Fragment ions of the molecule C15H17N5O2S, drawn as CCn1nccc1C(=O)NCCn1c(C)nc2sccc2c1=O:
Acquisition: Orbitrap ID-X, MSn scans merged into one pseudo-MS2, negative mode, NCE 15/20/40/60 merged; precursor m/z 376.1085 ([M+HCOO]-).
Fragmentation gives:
SMALL PEAKS: [41.9982 [CNO-], 44.9976, 50.0033 [C3N-], 65.9983, 81.9880, 95.9910, 123.9858]
MID-SIZE PEAKS: [122.0066, 330.1009]
BIG PEAKS: [165.0120 [C7H5N2OS-]]
